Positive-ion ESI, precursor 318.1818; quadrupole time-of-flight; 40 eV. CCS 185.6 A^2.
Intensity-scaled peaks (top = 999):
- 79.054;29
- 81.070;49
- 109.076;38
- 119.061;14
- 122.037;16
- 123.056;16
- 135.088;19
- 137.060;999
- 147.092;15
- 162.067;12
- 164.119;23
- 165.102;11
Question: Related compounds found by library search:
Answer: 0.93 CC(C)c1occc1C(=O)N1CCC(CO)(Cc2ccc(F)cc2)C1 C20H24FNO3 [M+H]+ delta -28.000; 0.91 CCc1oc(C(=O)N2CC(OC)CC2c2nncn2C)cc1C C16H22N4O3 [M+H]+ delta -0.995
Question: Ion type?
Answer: [M+H]+
Question: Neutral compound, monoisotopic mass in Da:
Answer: 317.1739
Question: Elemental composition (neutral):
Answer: C17H23N3O3
Question: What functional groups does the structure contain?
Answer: amide, furan, pyrazole
Question: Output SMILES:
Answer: O=C(NC1CCOC1c1cnn(CC)c1)c1cc(C)c(CC)o1
